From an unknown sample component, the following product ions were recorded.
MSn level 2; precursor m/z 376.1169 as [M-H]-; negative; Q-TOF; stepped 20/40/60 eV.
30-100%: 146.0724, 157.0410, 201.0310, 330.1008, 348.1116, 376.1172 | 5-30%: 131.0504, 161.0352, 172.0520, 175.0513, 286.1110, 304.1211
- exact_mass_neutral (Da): 377.1236
- Precursor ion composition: C18H14N7O3-
- What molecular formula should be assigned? C18H15N7O3
- Total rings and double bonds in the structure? 15
- Functional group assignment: amide, benzene ring, pyrimidine
- Output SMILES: Cc1ccc(NC(=O)Cn2c(=O)[nH]c3ccccc3c2=O)cc1-n1cnnn1
